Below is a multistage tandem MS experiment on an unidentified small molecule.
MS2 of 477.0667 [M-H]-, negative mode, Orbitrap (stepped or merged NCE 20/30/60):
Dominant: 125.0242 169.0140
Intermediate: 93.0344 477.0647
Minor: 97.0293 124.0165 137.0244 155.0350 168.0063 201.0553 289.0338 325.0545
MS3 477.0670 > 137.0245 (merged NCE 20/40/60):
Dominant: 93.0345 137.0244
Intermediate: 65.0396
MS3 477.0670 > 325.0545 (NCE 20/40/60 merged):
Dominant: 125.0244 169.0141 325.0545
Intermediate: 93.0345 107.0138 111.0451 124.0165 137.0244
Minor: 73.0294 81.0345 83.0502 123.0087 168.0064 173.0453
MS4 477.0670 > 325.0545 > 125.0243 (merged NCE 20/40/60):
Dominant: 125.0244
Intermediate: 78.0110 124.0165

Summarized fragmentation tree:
C21H17O13- -(C14H12O10)-> C7H5O3-
C21H17O13- -(C7H4O4)-> C14H13O9- -(C8H8O6)-> C6H5O3-
- So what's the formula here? C21H18O13
- Which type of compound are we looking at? Benzoic acids and derivatives
- Connectivity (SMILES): c1(O)cc(C(=O)OC2CC(C(=O)O)=CC(O)C2OC(=O)c2cc(O)c(O)c(O)c2)cc(O)c1O
- Which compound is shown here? 3,4-Di-o-galloylshikimicacid
- Occurs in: Castanopsis sieboldii, Castanopsis cuspidata
